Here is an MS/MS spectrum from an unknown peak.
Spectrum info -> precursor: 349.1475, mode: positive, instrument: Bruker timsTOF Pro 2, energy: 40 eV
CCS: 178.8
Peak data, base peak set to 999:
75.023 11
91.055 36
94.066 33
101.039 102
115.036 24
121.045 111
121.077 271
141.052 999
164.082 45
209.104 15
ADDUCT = [M+H]+
FRAGMENTS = 164.082 C8H10N3O+; 141.052 C8H7F2+; 101.039 C8H5+; 94.066 C6H8N+
FORMULA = C17H18F2N4O2
GROUPS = amide; benzene ring; pyrazole; aryl fluoride
SMILES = CC(NC(=O)C(=O)NC1CCc2[nH]ncc2C1)c1ccc(F)c(F)c1
